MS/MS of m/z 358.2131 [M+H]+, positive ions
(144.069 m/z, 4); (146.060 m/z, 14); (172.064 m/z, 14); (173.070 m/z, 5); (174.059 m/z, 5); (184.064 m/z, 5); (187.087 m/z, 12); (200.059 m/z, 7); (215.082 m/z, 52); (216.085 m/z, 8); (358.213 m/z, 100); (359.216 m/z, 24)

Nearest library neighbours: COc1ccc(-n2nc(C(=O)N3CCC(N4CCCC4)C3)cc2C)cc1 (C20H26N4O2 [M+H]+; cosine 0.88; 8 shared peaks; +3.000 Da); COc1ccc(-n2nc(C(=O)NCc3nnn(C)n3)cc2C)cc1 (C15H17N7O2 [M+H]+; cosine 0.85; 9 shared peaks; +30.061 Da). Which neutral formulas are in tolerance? C20H27N3O3 (+1.6 ppm), C18H32NO4P (-3.0 ppm), C10H28FN9O2S (-3.5 ppm), C20H27F4N (-6.0 ppm); 41 CHNOPSFCl formulas within 10 ppm. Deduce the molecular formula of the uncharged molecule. C20H27N3O3. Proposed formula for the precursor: C20H28N3O3+. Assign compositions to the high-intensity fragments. 215.082 C12H11N2O2+; 187.087 C11H11N2O+; 172.064 C10H8N2O+. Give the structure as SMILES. COc1ccc(-n2nc(C(=O)N3CCOC(C(C)(C)C)C3)cc2C)cc1. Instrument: Bruker timsTOF Pro 2. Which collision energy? 20/40/60 eV combined. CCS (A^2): 190.0.
